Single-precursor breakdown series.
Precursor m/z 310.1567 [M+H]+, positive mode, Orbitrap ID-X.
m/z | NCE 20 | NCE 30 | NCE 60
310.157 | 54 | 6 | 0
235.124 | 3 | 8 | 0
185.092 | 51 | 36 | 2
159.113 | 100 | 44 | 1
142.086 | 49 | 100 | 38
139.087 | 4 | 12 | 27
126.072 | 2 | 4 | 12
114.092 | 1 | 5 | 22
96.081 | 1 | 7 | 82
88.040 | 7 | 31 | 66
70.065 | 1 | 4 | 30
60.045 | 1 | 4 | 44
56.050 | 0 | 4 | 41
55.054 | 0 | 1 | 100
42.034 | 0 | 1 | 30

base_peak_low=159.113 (C7H15N2O2+); base_peak_high=55.054 (C4H7+)
{"formula": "C15H20FN3O3", "smiles": "Cc1cc(F)cc(NC(=O)NC2CCN(CC(=O)O)CC2)c1"}
